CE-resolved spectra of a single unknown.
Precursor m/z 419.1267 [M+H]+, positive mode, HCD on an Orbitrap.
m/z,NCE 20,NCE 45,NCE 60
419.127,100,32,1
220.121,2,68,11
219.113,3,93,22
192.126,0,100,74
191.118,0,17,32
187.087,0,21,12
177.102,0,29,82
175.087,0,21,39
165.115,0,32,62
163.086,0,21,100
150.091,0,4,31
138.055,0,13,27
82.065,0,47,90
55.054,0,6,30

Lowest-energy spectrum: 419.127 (C20H23N2O6S+) on top. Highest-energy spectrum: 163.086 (C9H11N2O+) on top.
Give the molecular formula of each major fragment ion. 220.121 C12H16N2O2+; 219.113 C12H15N2O2+; 192.126 C11H16N2O+; 191.118 C11H15N2O+; 187.087 C11H11N2O+; 177.102 C10H13N2O+; 175.087 C10H11N2O+; 165.115 C10H15NO+. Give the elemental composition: C20H22N2O6S. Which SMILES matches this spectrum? COc1cc(NS(=O)(=O)c2ccc3c(c2)OCCO3)ccc1N1CCCCC1=O.
